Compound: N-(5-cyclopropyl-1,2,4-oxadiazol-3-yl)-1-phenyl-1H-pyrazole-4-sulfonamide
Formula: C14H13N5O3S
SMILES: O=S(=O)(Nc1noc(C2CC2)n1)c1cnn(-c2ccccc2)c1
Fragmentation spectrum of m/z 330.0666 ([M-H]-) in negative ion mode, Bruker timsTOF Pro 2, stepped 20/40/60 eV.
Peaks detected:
Intense (> 30 %):
143.062 [C9H7N2-] 207.023 [C9H7N2O2S-] 330.067 [C14H12N5O3S-]
Moderate (5–30 %):
92.051 247.030 116.051
Faint (≤ 5 %):
141.046 [C9H5N2-]
Ion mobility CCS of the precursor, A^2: 180.2
